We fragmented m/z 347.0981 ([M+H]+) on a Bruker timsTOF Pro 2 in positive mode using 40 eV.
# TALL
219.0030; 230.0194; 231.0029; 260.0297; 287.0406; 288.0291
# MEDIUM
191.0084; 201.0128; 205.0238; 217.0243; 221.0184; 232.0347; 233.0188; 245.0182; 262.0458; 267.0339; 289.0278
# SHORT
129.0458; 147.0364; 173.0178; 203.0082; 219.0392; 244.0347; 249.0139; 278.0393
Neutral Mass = 346.0900
Precursor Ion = C16H16FN4O2S+
Fragments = 287.0406 C13H8FN4OS+, 260.0297 C12H7FN3OS+, 231.0029 C11H4FN2OS+
Formula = C16H15FN4O2S
Rdbe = 11
Groups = amide; benzene ring; pyrimidine; aryl fluoride
Name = 2-[3-(2-fluorophenyl)-7-oxo-6H,7H-[1,2]thiazolo[4,5-d]pyrimidin-5-yl]-N-propylacetamide
Smiles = CCCNC(=O)Cc1nc2c(-c3ccccc3F)nsc2c(=O)[nH]1
